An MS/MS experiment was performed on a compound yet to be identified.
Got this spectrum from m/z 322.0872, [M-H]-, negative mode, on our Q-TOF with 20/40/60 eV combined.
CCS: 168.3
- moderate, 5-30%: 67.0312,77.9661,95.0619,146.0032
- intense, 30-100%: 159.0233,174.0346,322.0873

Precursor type [M-H]-; M(neutral) = 322.0872 + 1.0073 = 323.0945 Da.
With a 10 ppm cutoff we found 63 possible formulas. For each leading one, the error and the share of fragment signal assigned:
C9H20F2NO7P -0.2 ppm, 100%
C14H17N3O4S +1.5 ppm, 100%
C9H15ClF5N5 +2.7 ppm, 100%
Tie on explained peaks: C14H17N3O4S vs C9H15ClF5N5. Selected C14H17N3O4S at +1.5 ppm, RDBE 8.
Candidate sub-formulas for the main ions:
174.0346 C5H8N3O2S-, loss of C9H8O2
159.0233 C5H7N2O2S-, loss of C9H9NO2
146.0032 C3H4N3O2S-, loss of C11H12O2
95.0619 C5H7N2-, loss of C9H9NO4S
77.9661 NO2S-, loss of C14H16N2O2
67.0312 C3H3N2-, loss of C11H13NO4S
Structural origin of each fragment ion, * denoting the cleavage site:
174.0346 *NS(=O)(=O)c1ccnn1CC
159.0233 *S(=O)(=O)c1ccnn1CC
146.0032 *NS(=O)(=O)c1ccnn1*
95.0619 *c1ccnn1CC
Result: (2R)-2-(1-ethyl-1H-pyrazole-5-sulfonamido)-3-phenylpropanoic acid | C14H17N3O4S | CCn1nccc1S(=O)(=O)NC(Cc1ccccc1)C(=O)O
